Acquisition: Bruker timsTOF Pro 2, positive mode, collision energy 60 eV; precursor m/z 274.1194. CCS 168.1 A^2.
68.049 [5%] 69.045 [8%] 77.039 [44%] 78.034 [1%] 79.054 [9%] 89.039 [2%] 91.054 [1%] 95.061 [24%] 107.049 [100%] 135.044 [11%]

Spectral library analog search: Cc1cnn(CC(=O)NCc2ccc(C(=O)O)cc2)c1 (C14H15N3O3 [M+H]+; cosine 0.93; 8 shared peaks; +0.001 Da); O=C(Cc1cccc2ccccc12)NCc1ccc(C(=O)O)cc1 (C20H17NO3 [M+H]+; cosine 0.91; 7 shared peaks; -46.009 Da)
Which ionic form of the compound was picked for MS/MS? [M+H]+
Neutral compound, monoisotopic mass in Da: 273.1113
Which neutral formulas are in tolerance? C8H21Cl2N5O (-0.7 ppm), C6H17ClFN7O2 (+1.8 ppm), C14H15N3O3 (+2.9 ppm); 24 CHNOPSFCl formulas within 10 ppm
Formula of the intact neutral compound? C14H15N3O3
Motif-indicating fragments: 77.039 = phenyl
Functional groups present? carboxylic acid, amide, benzene ring, pyrazole
Putative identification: 4-{[2-(1H-pyrazol-1-yl)propanamido]methyl}benzoic acid
Resolved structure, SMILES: CC(C(=O)NCc1ccc(C(=O)O)cc1)n1cccn1
